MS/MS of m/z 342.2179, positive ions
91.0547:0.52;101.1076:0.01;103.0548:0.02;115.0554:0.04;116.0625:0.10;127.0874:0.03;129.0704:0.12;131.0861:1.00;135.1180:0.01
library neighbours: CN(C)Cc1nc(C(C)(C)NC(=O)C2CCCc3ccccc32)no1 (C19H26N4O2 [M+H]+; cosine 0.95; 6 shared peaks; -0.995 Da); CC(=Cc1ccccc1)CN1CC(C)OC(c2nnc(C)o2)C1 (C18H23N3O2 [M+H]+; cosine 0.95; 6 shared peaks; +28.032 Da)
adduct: [M+H]+
candidate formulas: C20H27N3O2 (+0.9 ppm), C14H33Cl2N5 (-2.0 ppm), C18H32NO3P (-4.0 ppm); 28 CHNOPSFCl formulas within 10 ppm
formula: C20H27N3O2
fragments: 131.0861 C10H11+; 129.0704 C10H9+; 91.0547 C7H7+
name: 4-cyclopropanecarbonyl-N-[cyclopropyl(phenyl)methyl]-1,4-diazepane-1-carboxamide
smiles: O=C(NC(c1ccccc1)C1CC1)N1CCCN(C(=O)C2CC2)CC1
instrument: Bruker timsTOF Pro 2
collision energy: 40 eV
ccs: 179.2
